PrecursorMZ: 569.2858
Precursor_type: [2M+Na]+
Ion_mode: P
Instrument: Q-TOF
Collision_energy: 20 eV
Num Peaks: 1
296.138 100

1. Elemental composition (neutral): C15H19N3O2
2. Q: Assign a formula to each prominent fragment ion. 296.138 C15H19N3NaO2+
